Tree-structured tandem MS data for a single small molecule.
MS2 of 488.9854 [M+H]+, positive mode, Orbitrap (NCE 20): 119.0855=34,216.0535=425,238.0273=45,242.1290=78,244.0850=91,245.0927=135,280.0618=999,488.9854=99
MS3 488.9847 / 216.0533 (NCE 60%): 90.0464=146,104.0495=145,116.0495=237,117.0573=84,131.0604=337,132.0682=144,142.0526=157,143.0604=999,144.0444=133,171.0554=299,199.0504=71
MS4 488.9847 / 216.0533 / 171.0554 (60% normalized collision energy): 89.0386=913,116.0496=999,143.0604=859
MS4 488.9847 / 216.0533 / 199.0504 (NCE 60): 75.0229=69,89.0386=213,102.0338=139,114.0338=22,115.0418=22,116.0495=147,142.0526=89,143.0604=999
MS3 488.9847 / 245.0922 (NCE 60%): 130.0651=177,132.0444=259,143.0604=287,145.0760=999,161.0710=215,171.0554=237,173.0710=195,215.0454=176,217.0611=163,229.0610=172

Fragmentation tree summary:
C19H16Cl3N2O5S+, minus C8H8Cl3O2S gives C11H8N2O3+, minus CHO2 gives C10H7N2O+
C19H16Cl3N2O5S+, minus C8H8Cl3O2S gives C11H8N2O3+, minus HO gives C11H7N2O2+
C19H16Cl3N2O5S+, minus C6H3Cl3O2S gives C13H13N2O3+
Formula: C19H15Cl3N2O5S
Smiles: O=C(O)c1cc2c(Cl)c(N3CCN(S(=O)(=O)c4c(Cl)cccc4Cl)CC3)ccc2o1
Name: Vonafexor
